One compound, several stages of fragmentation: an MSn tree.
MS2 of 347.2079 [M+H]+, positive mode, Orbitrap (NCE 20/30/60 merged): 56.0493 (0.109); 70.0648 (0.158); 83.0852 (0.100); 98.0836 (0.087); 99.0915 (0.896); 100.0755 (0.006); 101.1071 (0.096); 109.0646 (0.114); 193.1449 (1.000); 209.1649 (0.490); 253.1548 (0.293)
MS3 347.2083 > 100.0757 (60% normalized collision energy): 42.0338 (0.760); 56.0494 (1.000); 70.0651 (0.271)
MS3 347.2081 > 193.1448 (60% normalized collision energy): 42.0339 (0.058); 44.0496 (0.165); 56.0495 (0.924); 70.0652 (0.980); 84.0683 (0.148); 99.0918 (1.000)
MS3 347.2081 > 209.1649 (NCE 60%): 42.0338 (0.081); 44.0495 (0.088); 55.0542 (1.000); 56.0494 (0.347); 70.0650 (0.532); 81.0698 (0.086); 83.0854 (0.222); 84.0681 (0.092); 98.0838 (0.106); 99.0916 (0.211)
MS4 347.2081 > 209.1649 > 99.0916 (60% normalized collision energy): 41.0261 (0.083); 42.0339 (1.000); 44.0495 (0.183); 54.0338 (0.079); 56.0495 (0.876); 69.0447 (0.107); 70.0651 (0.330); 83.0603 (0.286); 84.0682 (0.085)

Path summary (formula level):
C18H27N4O3+ -(C13H17N3O2)-> C5H10NO+
C18H27N4O3+ -(C8H10O3)-> C10H17N4+
C18H27N4O3+ -(C6H6N2O2)-> C12H21N2O+ -(C7H10O)-> C5H11N2+
- Which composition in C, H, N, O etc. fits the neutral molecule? C18H26N4O3
- Elucidated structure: O=C(O)C(C(=O)N1CCN(CCc2cnccn2)CC1)C1CCCC1
